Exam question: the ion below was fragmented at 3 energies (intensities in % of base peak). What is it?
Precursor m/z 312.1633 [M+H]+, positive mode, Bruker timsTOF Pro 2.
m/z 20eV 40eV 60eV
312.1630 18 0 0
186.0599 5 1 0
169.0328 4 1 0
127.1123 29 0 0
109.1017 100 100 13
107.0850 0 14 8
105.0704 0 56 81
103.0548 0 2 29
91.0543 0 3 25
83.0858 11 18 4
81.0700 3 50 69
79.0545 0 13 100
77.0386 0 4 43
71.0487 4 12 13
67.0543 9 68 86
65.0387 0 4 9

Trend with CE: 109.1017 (C8H13+) dominant early, 79.0545 (C6H7+) dominant late.
FORMULA	C16H25NO3S
SMILES	Cc1ccc(C)c(S(=O)(=O)NC2CCOC(C(C)C)C2)c1
NAME	2,5-dimethyl-N-[2-(propan-2-yl)oxan-4-yl]benzene-1-sulfonamide
